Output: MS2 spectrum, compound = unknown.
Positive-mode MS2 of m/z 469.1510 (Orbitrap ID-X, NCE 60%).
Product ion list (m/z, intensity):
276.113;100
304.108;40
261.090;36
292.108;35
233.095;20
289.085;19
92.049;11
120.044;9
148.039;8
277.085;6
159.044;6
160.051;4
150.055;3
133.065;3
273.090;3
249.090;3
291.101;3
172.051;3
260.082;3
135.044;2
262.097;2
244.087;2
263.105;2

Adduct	[M+H]+
Neutral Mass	468.1434
Precursor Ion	C26H21N4O5+
Formula	C26H20N4O5
Rdbe	19
Groups	amide; methoxy; benzene ring; imidazole; pyrimidine
Smiles	COc1ccc(-c2cc(=O)n3c4ccccc4n(CC(=O)Nc4ccc5c(c4)OCO5)c3n2)cc1
